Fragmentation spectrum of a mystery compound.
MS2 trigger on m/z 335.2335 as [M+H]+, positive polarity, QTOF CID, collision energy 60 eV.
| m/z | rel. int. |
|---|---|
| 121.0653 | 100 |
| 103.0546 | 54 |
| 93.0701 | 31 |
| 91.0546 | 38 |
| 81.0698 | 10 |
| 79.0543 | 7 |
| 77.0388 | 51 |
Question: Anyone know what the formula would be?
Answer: C19H30N2O3
Question: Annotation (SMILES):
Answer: C1CC(O)CCC1NC(=O)NCCc1ccc(OCC(C)C)cc1
